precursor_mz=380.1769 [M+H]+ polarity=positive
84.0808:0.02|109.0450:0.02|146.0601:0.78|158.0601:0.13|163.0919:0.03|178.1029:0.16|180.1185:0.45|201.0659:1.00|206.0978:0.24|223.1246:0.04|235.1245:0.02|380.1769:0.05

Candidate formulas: C22H22FN3O2 (0.0 ppm), C15H27F5NO2P (-0.9 ppm), C12H20F3N9O2 (+1.1 ppm), C15H19F2N9O (+4.1 ppm), C17H31ClNO4P (+4.5 ppm); 39 CHNOPSFCl formulas within 5 ppm. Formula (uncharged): C22H22FN3O2. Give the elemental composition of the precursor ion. C22H23FN3O2+. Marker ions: 109.0450 = fluorobenzyl, 84.0808 = tetrahydropyridinium (piperidine type). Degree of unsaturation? 13. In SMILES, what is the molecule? O=C(NCc1c[nH]c(=O)c2ccccc12)N1CCCCC1c1ccc(F)cc1. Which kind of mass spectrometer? Orbitrap ID-X. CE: 30% (normalized).
